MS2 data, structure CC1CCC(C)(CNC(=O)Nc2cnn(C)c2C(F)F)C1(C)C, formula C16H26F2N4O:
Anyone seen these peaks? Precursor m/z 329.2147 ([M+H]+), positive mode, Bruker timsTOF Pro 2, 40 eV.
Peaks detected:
strong, over 30%:
128.062
medium, 5 to 30%:
154.042 / 151.062
weak, up to 5%:
171.068 / 83.086 / 74.041
Collision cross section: 179.6
